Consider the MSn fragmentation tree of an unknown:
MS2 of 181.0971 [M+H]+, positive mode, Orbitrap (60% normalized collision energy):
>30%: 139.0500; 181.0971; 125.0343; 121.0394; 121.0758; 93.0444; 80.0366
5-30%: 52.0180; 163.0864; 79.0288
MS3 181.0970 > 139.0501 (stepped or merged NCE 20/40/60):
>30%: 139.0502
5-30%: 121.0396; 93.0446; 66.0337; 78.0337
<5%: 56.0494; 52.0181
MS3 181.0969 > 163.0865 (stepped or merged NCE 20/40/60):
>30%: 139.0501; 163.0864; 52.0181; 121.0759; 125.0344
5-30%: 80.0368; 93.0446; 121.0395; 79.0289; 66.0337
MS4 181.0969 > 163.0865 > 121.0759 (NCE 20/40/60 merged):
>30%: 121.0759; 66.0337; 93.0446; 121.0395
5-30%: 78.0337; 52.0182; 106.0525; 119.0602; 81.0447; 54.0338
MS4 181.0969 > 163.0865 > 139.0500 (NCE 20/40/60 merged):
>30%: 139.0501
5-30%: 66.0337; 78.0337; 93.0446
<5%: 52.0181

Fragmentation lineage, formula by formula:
C9H13N2O2+ -(C3H6)-> C6H7N2O2+
C9H13N2O2+ -(H2O)-> C9H11N2O+ -(C2H2O)-> C7H9N2+
What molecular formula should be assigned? C9H12N2O2. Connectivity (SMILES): CC1CCc2nc(C(=O)O)cn2C1.
